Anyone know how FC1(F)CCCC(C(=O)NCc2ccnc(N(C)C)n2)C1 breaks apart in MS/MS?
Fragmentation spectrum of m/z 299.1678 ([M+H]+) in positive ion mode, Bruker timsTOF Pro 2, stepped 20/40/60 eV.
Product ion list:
77.0387,"6" (C6H5+);79.0543,"12" (C6H7+);81.0448,"4" (C4H5N2+);99.0609,"31" (C6H8F+);136.0876,"12";137.0840,"14";152.1065,"33";153.1136,"21" (C7H13N4+);279.1618,"9" (C14H20FN4O+);281.1578,"5" (C14H19F2N4+);299.1688,"100" (C14H21F2N4O+)
Collision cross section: 170.6
